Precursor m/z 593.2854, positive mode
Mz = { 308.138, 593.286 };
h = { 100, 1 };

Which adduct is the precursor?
[2M+Na]+
Predicted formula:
C16H19N3O2
MS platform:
Bruker timsTOF Pro 2
Energy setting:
stepped 20/40/60 eV
CCS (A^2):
250.3
